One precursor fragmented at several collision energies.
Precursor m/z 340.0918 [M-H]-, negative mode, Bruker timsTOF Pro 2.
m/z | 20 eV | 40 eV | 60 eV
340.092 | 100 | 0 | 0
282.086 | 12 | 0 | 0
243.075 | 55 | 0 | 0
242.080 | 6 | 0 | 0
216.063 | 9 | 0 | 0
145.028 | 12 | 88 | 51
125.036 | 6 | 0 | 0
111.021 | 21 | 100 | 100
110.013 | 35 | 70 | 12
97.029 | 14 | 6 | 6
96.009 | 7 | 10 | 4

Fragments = 282.086 C13H11F3N3O-, 145.028 C7H4F3-
Formula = C15H14F3N3O3
Smiles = CC(NC(=O)Cn1[nH]c(=O)ccc1=O)c1ccc(C(F)(F)F)cc1
